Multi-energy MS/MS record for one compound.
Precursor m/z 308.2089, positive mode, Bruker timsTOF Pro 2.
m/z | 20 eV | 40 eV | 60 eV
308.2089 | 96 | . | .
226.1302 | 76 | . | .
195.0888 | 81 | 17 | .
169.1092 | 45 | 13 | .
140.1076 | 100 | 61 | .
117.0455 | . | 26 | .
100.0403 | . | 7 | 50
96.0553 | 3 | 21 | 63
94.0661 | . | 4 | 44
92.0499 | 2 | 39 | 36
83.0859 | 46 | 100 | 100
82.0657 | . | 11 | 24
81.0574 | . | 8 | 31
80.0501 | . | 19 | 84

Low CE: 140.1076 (C8H14NO+) most intense. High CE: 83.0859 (C6H11+) most intense.
1. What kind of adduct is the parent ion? [M+H]+
2. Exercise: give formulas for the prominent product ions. 226.1302 C9H16N5O2+, 195.0888 C8H11N4O2+, 169.1092 C7H13N4O+, 140.1076 C8H14NO+, 117.0455 C7H5N2+, 100.0403 C4H6NO2+, 96.0553 C4H6N3+, 94.0661 C6H8N+
3. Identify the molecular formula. C15H25N5O2
4. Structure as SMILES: COC1CN(C(=O)N(C)C2CCCCC2)CC1c1c[nH]nn1
5. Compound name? rac-(3R,4R)-N-cyclohexyl-3-methoxy-N-methyl-4-(1H-1,2,3-triazol-4-yl)pyrrolidine-1-carboxamide
